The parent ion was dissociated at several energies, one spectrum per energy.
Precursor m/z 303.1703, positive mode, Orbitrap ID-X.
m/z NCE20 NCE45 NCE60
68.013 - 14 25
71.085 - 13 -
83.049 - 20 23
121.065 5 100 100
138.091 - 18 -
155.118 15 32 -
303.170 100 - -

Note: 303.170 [C17H23N2O3+] is the top peak at low CE, replaced by 121.065 [C8H9O+] once the energy is high.
Question: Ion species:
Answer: [M+H]+
Question: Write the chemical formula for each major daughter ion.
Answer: 155.118 C8H15N2O+, 138.091 C8H12NO+, 121.065 C8H9O+, 83.049 C5H7O+, 71.085 C5H11+, 68.013 C3H2NO+
Question: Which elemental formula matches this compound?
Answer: C17H22N2O3
Question: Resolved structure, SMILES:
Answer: COc1ccc(CC(=O)NNC2=CC(=O)CC(C)(C)C2)cc1
Question: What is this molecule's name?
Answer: N'-(5,5-dimethyl-3-oxo-1-cyclohexen-1-yl)-2-(4-methoxyphenyl)acetohydrazide
